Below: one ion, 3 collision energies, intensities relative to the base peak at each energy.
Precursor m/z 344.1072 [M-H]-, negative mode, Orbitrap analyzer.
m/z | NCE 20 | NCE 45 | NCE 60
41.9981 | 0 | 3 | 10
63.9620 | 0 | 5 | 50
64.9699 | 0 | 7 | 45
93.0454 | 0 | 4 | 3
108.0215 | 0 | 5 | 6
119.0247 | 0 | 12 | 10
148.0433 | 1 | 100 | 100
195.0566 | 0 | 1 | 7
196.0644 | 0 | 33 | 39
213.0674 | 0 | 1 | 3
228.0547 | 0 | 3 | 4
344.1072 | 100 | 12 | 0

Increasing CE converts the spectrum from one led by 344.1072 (C17H18N3O3S-) to one led by 148.0433 (C5H10NO2S-).
1. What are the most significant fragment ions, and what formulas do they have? 196.0644 C12H8N2O-; 148.0433 C5H10NO2S-; 119.0247 C6H3N2O-; 64.9699 HO2S-; 63.9620 O2S-
2. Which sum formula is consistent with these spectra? C17H19N3O3S
3. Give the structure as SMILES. O=C(Nc1cccnc1)c1cccc(S(=O)(=O)N2CCCCC2)c1
